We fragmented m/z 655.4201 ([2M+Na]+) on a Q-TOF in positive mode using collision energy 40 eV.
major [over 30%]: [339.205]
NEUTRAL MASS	316.2151
FORMULA	C19H28N2O2
PRECURSOR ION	C38H56N4NaO4+
FRAGMENTS	339.205 C19H28N2NaO2+
